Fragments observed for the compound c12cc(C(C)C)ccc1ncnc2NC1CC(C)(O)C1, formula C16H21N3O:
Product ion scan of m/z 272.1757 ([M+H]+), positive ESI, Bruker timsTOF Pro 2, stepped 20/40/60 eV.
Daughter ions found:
| m/z | rel. int. | ion |
|---|---|---|
| 145.0653 | 4 |  |
| 168.0693 | 7 | C11H8N2+ |
| 169.0760 | 4 | C11H9N2+ |
| 171.0903 | 8 | C11H11N2+ |
| 172.0882 | 21 | C10H10N3+ |
| 173.0950 | 12 |  |
| 185.1075 | 6 | C12H13N2+ |
| 187.1233 | 5 |  |
| 188.1186 | 19 | C11H14N3+ |
| 195.0923 | 4 | C13H11N2+ |
| 198.1033 | 7 | C12H12N3+ |
| 211.1229 | 5 | C14H15N2+ |
| 214.1344 | 8 | C13H16N3+ |
| 221.1078 | 10 | C15H13N2+ |
| 222.1145 | 6 | C15H14N2+ |
| 227.1546 | 5 |  |
| 237.1389 | 14 | C16H17N2+ |
| 254.1654 | 16 | C16H20N3+ |
| 272.1764 | 100 | C16H22N3O+ |
